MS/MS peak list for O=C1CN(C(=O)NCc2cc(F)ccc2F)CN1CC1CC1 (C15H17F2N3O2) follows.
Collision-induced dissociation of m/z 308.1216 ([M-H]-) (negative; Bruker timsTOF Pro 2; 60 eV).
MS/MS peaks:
93.0150 (100, C6H2F-), 113.0207 (30, C6H3F2-), 128.0140 (16, C8H2NO-), 130.0529 (3, C8H6N2-), 148.0226 (3)
